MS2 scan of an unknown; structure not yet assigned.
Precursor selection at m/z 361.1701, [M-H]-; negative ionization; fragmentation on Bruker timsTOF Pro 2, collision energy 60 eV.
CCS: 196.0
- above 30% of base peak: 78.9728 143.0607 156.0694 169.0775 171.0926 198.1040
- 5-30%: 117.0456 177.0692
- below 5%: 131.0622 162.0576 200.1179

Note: [M-H]- assumed; M = 361.1701 + 1.0073 = 362.1774 Da.
formula_candidates=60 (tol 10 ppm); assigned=C18H26N4O2S; error=-0.7 ppm; rdbe=8
Can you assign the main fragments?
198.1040 C12H12N3-, loss of C6H13NO2S
171.0926 C11H11N2-, loss of C7H14N2O2S
169.0775 C11H9N2-, loss of C7H16N2O2S
156.0694 C10H8N2-, loss of C8H17N2O2S
78.9728 HNO2S-, loss of C18H24N3
Name: 2-[1-(azepane-1-sulfonyl)piperidin-4-yl]-1H-1,3-benzodiazole; Formula: C18H26N4O2S; SMILES: O=S(=O)(N1CCCCCC1)N1CCC(c2nc3ccccc3[nH]2)CC1
